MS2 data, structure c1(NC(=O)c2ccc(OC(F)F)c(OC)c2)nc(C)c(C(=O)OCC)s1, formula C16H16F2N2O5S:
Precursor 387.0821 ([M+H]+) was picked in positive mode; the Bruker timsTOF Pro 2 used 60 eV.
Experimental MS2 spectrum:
77.0392;9
95.0295;9
95.0495;5 C6H7O+
108.0209;6
110.0167;9
123.0445;29 C7H7O2+
151.0396;100
201.0368;12
Collision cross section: 193.0
